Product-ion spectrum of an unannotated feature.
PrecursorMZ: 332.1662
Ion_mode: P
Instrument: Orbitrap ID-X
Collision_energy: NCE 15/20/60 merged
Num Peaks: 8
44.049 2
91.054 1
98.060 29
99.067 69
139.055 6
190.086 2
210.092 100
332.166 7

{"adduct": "[M+H]+", "formula": "C19H22FNO3", "smiles": "Cc1cc(C)cc(OCCNC(=O)C(C)Oc2ccccc2F)c1"}
